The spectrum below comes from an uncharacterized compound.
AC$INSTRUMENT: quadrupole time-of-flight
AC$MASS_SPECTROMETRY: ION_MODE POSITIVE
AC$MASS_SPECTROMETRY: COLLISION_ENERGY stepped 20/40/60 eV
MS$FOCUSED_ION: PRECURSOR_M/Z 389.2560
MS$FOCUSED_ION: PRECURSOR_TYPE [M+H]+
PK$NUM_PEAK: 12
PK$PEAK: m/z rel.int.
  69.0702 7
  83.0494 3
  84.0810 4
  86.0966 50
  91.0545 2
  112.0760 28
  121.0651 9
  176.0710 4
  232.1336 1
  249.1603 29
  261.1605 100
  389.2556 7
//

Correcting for [M+H]+, the parent compound comes out at 389.2560 - 1.0073 = 388.2487 Da.
Even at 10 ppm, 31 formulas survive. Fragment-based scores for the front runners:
C14H32N10OS +1.5 ppm, 100%
C21H32N4O3 +3.3 ppm, 100%
C16H33ClN8O +5.5 ppm, 100%
Coverage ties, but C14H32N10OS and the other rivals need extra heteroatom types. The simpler C21H32N4O3 is right (+3.3 ppm; RDBE 8).
Fragment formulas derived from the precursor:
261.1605 C15H21N2O2+, loss of C6H12N2O
249.1603 C14H21N2O2+, loss of C7H12N2O
121.0651 C8H9O+, loss of C13H24N4O2
112.0760 C6H10NO+, loss of C15H23N3O2
86.0966 C5H12N+, loss of C16H21N3O3
84.0810 C5H10N+, loss of C16H23N3O3
69.0702 C5H9+, loss of C16H24N4O3
Hence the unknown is COc1cc(CNC(=O)N2CCC(C)C2)ccc1CNC(=O)N1CCC(C)C1, corresponding to C21H32N4O3.
